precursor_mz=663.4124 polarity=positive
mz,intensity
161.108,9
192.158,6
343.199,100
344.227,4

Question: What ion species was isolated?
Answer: [2M+Na]+
Question: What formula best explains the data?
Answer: C18H28N2O3
Question: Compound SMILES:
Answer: C1(C(C)C)CN(C)CCN1C(=O)Cc1ccc(OC)c(OC)c1
Question: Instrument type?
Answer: Bruker timsTOF Pro 2
Question: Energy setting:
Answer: 20/40/60 eV combined
Question: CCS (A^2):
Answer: 254.1
